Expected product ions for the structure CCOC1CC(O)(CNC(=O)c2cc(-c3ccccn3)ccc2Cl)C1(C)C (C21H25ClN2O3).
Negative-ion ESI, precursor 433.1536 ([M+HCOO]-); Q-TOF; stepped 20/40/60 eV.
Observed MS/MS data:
strong (>30%): 387.1478 341.1066
medium (5-30%): 351.1718 305.1284
weak (<5%): 208.0642
Collision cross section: 207.0
